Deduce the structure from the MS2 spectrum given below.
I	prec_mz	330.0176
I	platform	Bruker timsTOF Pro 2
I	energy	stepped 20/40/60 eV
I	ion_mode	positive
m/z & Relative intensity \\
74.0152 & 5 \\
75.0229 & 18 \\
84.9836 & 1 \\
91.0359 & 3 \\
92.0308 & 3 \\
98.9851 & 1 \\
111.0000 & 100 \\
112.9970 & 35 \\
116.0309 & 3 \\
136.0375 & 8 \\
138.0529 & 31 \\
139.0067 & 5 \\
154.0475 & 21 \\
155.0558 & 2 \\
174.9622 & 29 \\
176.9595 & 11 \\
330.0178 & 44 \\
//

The [M+H]+ assignment implies a neutral mass of 330.0176 - 1.0073 = 329.0103 Da.
The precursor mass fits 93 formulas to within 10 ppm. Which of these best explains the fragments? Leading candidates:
C8H5F5N5O2P +0.7 ppm, 100%
C11H11ClF3NO3S +0.9 ppm, 100%
C9H10F2NO8P -2.7 ppm, 100%
Fragment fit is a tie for C11H11ClF3NO3S and C8H5F5N5O2P. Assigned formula C11H11ClF3NO3S (+0.9 ppm, RDBE 5).
Key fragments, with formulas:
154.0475 C5H7F3NO+, loss of C6H5ClO2S
138.0529 C5H7F3N+, loss of C6H5ClO3S
136.0375 C5H5F3N+, loss of C6H7ClO3S
111.0000 C6H4Cl+, loss of C5H8F3NO3S
75.0229 C6H3+, loss of C5H9ClF3NO3S
74.0152 C6H2+, loss of C5H10ClF3NO3S
Matched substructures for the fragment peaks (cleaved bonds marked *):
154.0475 *N1CCC(O)(C(F)(F)F)C1
138.0529 *N1CCC(*)(C(F)(F)F)C1
136.0375 *N1CCC(*)(C(F)(F)F)C1
111.0000 *c1cccc(Cl)c1
Assigned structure O=S(=O)(c1cccc(Cl)c1)N1CCC(O)(C(F)(F)F)C1; molecular formula C11H11ClF3NO3S.
